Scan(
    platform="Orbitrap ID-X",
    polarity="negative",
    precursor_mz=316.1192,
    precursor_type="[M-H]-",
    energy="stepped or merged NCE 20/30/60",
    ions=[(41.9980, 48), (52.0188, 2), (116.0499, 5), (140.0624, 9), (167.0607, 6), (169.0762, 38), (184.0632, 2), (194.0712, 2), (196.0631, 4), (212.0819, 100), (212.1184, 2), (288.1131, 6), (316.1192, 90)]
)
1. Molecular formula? C18H15N5O
2. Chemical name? N'-(3-pyridinylmethylene)-4,5-dihydro-1H-benzo[g]indazole-3-carbohydrazide
3. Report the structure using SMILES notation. C1Cc2c(n[nH]c2C(=O)NN=Cc2cccnc2)-c2ccccc21
